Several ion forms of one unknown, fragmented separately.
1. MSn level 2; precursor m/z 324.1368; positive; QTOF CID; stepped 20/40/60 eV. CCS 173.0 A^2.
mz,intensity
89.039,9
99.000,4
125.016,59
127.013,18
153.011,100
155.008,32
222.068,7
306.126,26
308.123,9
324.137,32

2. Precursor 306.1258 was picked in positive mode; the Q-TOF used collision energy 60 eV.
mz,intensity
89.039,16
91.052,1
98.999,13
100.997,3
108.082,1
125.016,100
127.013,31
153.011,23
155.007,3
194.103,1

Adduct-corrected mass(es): 323.1295 from 324.1368 as [M+H]+; 323.1291 from 306.1258 as [M+H-H2O]+.
Molecular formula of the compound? C17H22ClNO3. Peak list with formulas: from the [M+H]+ precursor, 306.126 C17H21ClNO2+; 222.068 C12H13ClNO+; 153.011 C8H6ClO+; 125.016 C7H6Cl+; 89.039 C7H5+. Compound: 3-[1-(3-chloro-2-methylbenzoyl)pyrrolidin-2-yl]oxan-4-ol. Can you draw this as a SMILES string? Cc1c(Cl)cccc1C(=O)N1CCCC1C1COCCC1O.
